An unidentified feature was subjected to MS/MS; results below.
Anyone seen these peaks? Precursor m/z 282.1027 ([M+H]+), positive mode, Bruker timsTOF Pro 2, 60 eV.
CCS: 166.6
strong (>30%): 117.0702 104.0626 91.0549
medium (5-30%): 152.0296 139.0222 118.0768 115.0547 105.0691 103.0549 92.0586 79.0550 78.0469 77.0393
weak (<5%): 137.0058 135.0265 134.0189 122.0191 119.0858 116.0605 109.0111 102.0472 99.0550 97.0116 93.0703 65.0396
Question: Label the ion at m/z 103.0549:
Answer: C8H7+
Question: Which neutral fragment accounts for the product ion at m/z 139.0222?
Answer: C4H9N5O
Question: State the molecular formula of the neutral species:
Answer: C11H15N5O2S
Question: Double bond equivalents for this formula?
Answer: 7
Question: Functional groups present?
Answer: aniline nitrogen, sulfonamide, benzene ring
Question: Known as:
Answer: N-(2-methyl-2H-1,2,3,4-tetrazol-5-yl)-4-(propan-2-yl)benzene-1-sulfonamide
Question: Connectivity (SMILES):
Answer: CC(C)c1ccc(S(=O)(=O)Nc2nnn(C)n2)cc1
